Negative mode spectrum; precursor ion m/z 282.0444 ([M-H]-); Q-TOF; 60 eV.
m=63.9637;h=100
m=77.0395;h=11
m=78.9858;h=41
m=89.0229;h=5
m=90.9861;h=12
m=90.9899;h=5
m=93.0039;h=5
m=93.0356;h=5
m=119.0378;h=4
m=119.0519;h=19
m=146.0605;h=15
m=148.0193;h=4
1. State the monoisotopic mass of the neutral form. 283.0514
2. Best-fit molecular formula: C12H13NO5S
3. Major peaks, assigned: 146.0605 C9H8NO-, 78.9858 CH3O2S-, 63.9637 O2S-
4. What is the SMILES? C(=O)(O)c1cccc(C(=O)NC2CCS(=O)(=O)C2)c1
